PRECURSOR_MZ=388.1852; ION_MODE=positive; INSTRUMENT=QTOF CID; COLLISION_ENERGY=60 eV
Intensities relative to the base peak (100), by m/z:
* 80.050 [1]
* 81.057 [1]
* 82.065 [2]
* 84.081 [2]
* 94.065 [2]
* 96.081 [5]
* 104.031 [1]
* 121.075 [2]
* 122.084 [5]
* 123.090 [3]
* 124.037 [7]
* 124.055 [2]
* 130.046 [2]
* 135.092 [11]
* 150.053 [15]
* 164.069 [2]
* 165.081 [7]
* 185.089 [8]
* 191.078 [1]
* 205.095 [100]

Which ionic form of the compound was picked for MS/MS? [M+H]+. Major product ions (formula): 205.095 C9H12F3N2+, 185.089 C9H11F2N2+, 165.081 C9H10FN2+, 135.092 C8H11N2+, 122.084 C7H10N2+. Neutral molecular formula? C18H24F3N3O3. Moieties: carboxylic acid; amide; piperidine; pyrazole; trifluoromethyl. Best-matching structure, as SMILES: Cc1nn(CC(F)(F)F)c(C)c1C(C)C(=O)N1CCCC2(CC2C(=O)O)C1.
